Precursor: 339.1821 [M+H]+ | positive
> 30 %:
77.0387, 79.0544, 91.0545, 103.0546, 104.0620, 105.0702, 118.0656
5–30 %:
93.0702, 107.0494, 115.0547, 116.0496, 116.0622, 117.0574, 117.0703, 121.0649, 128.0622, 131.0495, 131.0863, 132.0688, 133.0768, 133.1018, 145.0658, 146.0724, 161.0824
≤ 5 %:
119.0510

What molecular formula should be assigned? C19H22N4O2
Detected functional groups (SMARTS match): alcohol, benzene ring
Compound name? 1-(2,4-dimethylphenoxy)-3-[5-(4-methylphenyl)-2H-1,2,3,4-tetrazol-2-yl]propan-2-ol
Which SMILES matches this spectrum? Cc1ccc(-c2nnn(CC(O)COc3ccc(C)cc3C)n2)cc1
Instrument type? Bruker timsTOF Pro 2
Energy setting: 60 eV
Collision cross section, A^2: 185.8
